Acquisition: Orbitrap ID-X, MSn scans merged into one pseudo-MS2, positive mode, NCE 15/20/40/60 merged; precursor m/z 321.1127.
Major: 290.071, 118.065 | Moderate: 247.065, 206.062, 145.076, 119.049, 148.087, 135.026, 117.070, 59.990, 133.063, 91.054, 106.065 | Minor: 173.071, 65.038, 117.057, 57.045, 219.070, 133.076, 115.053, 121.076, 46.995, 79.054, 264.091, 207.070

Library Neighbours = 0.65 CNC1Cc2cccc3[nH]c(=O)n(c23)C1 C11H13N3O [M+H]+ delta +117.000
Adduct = [M+H]+
Formula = C13H16N6O2S
Rdbe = 9
Smiles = CNC(=O)NC(=O)CSc1nnc(-c2ccc(C)cc2)n1N
